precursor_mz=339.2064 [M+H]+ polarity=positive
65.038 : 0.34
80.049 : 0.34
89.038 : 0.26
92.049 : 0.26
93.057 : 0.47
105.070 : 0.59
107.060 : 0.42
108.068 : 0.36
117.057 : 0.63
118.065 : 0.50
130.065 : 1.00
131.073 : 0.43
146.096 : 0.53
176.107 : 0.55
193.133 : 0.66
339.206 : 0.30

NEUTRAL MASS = 338.1994
CANDIDATE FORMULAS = C21H26N2O2 (-0.9 ppm), C13H30N4O4S (+1.0 ppm), C16H26F4N2O (+2.9 ppm), C14H23FN8O (+3.7 ppm); 13 CHNOPSFCl formulas within 5 ppm
FORMULA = C21H26N2O2
FRAGMENTS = 193.133 C11H17N2O+, 176.107 C11H14NO+, 146.096 C10H12N+, 130.065 C9H8N+, 118.065 C8H8N+, 117.057 C8H7N+, 105.070 C8H9+, 93.057 C6H7N+
SMILES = Cc1ccccc1CCC(=O)NC(c1cccnc1)C1CCOCC1
INSTRUMENT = Orbitrap ID-X, MSn scans merged into one pseudo-MS2
COLLISION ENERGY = merged NCE 20/40/45/60
